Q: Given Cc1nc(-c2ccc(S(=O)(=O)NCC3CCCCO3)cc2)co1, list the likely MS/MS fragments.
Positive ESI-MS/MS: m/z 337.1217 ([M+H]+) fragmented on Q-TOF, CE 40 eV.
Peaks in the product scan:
79.0544 (5)
81.0700 (8)
89.0388 (5)
116.0502 (2)
117.0340 (4)
130.0657 (3)
131.0730 (3)
146.0629 (7)
158.0608 (100)
160.0736 (7)
174.0557 (11)
186.0668 (7)
222.0227 (5)
239.0493 (5)
240.0327 (4)
